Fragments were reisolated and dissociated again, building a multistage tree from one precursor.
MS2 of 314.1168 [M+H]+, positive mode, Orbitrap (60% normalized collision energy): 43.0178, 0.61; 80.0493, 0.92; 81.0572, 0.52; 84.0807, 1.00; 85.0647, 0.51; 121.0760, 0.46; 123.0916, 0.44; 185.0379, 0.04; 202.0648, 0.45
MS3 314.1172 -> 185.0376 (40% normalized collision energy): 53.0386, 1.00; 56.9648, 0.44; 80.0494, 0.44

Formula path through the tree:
C13H20N3O4S+ -(C6H11NO2)-> C7H9N2O2S+
1. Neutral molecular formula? C13H19N3O4S
2. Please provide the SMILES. C1(c2cc(S(=O)(=O)N3CCCC3(C)C(=O)O)n(C)n2)CC1
